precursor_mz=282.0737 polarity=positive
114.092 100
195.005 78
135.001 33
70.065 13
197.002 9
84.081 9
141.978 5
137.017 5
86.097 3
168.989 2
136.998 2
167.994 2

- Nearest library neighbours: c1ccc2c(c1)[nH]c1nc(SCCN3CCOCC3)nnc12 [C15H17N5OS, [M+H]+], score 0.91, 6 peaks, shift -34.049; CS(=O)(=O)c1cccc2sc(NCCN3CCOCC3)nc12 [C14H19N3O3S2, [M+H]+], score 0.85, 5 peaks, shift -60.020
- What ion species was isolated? [M+H]+
- Exact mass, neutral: 281.0657
- Which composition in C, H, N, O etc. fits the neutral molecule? C12H15N3OS2
- Main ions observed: 195.005 C8H7N2S2+; 135.001 C6H3N2S+; 114.092 C6H12NO+; 84.081 C5H10N+; 70.065 C4H8N+
- Loss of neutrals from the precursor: C4H9NO (morpholine) to 195.005
- From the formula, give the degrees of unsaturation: 7
- What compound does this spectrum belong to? 4-(2-{thieno[3,2-d]pyrimidin-4-ylsulfanyl}ethyl)morpholine
- Structural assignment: c1nc(SCCN2CCOCC2)c2sccc2n1
- MS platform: Bruker timsTOF Pro 2
- Which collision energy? 40 eV
- CCS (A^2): 157.9
